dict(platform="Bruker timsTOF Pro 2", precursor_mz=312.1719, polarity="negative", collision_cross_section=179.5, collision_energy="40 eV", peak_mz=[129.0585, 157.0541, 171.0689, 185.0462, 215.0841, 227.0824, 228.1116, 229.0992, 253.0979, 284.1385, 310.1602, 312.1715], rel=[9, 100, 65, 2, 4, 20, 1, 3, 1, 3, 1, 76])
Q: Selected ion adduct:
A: [M-H]-
Q: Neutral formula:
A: C18H23N3O2
Q: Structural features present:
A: amide; phenol; tertiary amine; benzene ring; pyridine; pyrrolidine
Q: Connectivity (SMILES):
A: Cc1cccc2c(O)c(C(=O)N(C)CC3CCCN3C)cnc12
